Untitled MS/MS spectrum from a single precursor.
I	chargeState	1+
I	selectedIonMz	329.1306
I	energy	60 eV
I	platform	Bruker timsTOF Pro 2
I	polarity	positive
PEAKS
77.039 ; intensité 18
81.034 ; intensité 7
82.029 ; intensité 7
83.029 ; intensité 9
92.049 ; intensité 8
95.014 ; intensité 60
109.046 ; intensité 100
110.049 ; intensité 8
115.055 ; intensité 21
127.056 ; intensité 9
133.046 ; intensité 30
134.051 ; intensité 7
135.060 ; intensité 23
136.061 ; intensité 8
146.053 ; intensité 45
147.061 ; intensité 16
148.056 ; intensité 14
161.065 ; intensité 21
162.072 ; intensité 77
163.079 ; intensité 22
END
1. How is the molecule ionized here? [M+H]+
2. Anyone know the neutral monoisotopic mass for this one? 328.1223
3. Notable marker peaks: 109.046 = fluorobenzyl; 77.039 = phenyl
4. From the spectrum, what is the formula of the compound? C18H17FN2O3
5. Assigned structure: OC1CC(c2ccc(F)cc2)N(Cc2cc(-c3ccco3)on2)C1
6. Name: 5-(4-fluorophenyl)-1-{[5-(furan-2-yl)-1,2-oxazol-3-yl]methyl}pyrrolidin-3-ol
